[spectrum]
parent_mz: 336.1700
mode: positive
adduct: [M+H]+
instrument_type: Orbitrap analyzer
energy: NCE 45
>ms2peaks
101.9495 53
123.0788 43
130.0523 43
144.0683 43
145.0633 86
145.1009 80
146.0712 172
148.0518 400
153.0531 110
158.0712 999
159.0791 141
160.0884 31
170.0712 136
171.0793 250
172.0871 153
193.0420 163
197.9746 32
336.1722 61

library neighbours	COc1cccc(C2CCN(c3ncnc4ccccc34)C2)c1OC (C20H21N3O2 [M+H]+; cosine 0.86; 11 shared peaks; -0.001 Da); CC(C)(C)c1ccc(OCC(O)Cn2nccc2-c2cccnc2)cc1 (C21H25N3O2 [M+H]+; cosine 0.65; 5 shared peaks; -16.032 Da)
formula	C20H21N3O2
precursor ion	C20H22N3O2+
rdbe	12
smiles	C1CCC(C(=O)Nc2cccc(OCc3cn4ccccc4n3)c2)C1
